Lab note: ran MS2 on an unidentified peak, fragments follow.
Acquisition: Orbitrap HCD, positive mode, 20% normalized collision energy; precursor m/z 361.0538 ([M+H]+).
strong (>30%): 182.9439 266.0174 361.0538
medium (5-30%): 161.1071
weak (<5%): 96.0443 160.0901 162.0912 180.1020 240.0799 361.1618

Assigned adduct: [M+H]+. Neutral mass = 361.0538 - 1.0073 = 360.0465 Da.
Allowing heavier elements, C17H17BrN2O2 fits at -2.3 ppm (RDBE 10).
Which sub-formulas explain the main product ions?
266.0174 C12H13BrNO+, loss of C5H5NO
182.9439 C7H4BrO+, loss of C10H14N2O
161.1071 C10H13N2+, loss of C7H5BrO2
96.0443 C5H6NO+, loss of C12H12BrNO
Conclusion: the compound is O=C(c1ccccc1Br)N1CCC(COc2ccccn2)C1, formula C17H17BrN2O2.
